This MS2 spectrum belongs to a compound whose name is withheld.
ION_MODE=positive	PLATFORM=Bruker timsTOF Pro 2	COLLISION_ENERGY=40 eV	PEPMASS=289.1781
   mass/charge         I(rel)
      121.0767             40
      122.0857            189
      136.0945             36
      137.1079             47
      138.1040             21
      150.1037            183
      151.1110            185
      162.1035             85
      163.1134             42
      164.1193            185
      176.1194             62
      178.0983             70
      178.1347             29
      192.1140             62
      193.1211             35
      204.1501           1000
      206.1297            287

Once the [M+H]+ adduct is accounted for, M = 289.1781 - 1.0073 = 288.1708 Da.
Of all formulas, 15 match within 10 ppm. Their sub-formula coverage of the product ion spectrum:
C11H21FN6O2 -0.6 ppm, 76%
C16H23F3O +2.5 ppm, 88%
C14H20N6O +3.3 ppm, 99%
C18H24O3 -6.0 ppm, 86%
C13H24N2O5 +8.0 ppm, 73%
C16H23F3O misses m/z 122.0857; C14H20N6O gets it as C7H10N2+.
Scoring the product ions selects C14H20N6O (mass error +3.3 ppm, RDBE 8).
Observed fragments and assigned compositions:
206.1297 C11H16N3O+, loss of C3H5N3
204.1501 C12H18N3+, loss of C2H3N3O
164.1193 C9H14N3+, loss of C5H7N3O
150.1037 C8H12N3+, loss of C6H9N3O
122.0857 C7H10N2+, loss of C7H11N4O
All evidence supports C14H20N6O with the connectivity c1cn(CC2(O)CCN(c3nc(C)nc(C)c3C)C2)nn1.
